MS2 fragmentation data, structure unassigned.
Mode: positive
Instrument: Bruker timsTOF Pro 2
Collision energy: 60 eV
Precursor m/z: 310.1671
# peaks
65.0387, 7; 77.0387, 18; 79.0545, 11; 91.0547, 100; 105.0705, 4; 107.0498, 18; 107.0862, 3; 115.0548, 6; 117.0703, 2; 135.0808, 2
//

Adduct [M+H]+ -> M = 310.1671 - 1.0073 = 309.1598 Da
Elemental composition C17H19N5O (+2.8 ppm, RDBE 11), picked from 21 formulas within 10 ppm.
My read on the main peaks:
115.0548 C9H7+, loss of C8H13N5O
107.0498 C7H7O+, loss of C10H13N5
105.0705 C8H9+, loss of C9H11N5O
91.0547 C7H7+, loss of C10H13N5O; benzyl/tropylium
79.0545 C6H7+, loss of C11H13N5O
77.0387 C6H5+, loss of C11H15N5O; phenyl
65.0387 C5H5+, loss of C12H15N5O
Which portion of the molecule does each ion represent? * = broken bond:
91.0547 *Cc1ccccc1*
79.0545 *c1ccccc1*
77.0387 *c1ccccc1*
All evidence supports C17H19N5O with the connectivity CCOc1ccccc1CNc1ncnc2c1ncn2C1CC1.
Positional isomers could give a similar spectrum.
